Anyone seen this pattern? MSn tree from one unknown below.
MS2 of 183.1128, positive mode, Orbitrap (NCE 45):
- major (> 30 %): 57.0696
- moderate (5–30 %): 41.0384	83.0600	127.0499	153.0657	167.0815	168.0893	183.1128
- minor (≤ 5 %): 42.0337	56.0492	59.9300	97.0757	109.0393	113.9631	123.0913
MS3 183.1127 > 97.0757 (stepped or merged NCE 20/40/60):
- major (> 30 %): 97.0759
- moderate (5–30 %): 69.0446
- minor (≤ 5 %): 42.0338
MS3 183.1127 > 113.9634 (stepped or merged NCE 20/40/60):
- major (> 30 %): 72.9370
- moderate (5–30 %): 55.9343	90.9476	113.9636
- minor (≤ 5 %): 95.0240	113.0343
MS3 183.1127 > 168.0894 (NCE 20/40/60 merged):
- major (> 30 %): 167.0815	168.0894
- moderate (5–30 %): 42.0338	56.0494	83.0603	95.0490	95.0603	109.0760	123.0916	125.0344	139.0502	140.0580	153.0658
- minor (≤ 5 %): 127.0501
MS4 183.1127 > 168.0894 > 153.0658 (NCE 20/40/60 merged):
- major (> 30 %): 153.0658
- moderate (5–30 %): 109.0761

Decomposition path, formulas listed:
C9H15N2O2+ -(CH3)-> C8H12N2O2+ -(CH3)-> C7H9N2O2+
adduct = [M+H]+
formula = C9H14N2O2
smiles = Cn1nc(C(C)(C)C)cc1C(=O)O
